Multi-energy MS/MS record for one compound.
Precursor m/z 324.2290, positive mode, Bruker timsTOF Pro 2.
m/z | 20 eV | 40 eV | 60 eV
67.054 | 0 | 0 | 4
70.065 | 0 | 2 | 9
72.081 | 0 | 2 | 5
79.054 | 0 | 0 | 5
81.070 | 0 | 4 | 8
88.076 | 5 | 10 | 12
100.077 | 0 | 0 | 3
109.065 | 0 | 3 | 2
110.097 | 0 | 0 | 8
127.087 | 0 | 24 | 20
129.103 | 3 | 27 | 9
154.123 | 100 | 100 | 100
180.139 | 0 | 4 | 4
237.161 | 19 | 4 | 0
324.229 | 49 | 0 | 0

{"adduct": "[M+H]+", "fragments": "237.161 C13H21N2O2+; 154.123 C9H16NO+; 129.103 C6H13N2O+; 127.087 C6H11N2O+; 88.076 C4H10NO+", "formula": "C17H29N3O3", "smiles": "CC1CN(C(=O)CC2(N3CCOCC3)CCCC2)CC(=O)N1C"}
